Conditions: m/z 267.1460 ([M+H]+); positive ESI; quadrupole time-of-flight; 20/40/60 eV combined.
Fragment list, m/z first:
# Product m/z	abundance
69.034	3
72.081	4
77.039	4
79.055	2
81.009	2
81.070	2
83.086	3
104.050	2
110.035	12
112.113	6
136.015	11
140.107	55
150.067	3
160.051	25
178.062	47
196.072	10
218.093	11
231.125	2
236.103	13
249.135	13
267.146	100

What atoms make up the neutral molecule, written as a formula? C12H18N4O3. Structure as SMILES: CCC1C(C(=O)Nc2cc(C(=O)O)[nH]n2)CCN1C.
